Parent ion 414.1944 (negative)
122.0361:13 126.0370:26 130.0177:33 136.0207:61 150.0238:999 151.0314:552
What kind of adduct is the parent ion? [M-H]-. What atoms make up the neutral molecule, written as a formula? C21H26FN5O3. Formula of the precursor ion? C21H25FN5O3-. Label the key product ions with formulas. 151.0314 C7H4FN2O-; 136.0207 C7H3FNO-. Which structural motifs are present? lactam, methoxy, benzene ring, pyrazole, aryl fluoride. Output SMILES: COCCN1C(=O)CC(CNc2nc3cc(F)ccc3o2)C1c1cnn(C(C)C)c1. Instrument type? Bruker timsTOF Pro 2. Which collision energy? 60 eV. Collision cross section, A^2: 198.3.
